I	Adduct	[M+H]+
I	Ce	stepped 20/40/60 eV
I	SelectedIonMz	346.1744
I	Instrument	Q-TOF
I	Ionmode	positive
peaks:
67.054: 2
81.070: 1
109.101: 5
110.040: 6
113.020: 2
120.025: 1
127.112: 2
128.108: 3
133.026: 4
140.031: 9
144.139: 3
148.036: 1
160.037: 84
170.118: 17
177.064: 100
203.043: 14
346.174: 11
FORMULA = C16H22F3N3O2
NAME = 3-[(2,2-dimethyloxan-4-yl)methyl]-1-{[6-(trifluoromethyl)pyridin-2-yl]methyl}urea
SMILES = CC1(C)CC(CNC(=O)NCc2cccc(C(F)(F)F)n2)CCO1
